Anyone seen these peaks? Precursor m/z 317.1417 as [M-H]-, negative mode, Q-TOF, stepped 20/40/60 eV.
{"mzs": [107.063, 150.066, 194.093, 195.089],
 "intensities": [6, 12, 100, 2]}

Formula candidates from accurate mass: C16H19FN4O2 (-0.7 ppm), C13H20F2N4O3 (-4.3 ppm), C10H21F3N4O4 (-7.9 ppm); 38 CHNOPSFCl formulas within 10 ppm
Candidate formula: C16H19FN4O2
Precursor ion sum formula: C16H18FN4O2-
Determine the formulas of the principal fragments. 194.093 C9H12N3O2-, 150.066 C7H8N3O-
Enter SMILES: CC1Cc2c(C(=O)NCCc3ncccc3F)n[nH]c2C(C)O1
